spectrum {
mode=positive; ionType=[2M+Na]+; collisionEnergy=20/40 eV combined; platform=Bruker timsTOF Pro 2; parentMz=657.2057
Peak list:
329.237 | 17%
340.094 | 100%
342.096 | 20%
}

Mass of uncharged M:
317.1086
Elemental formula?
C17H19NO3S
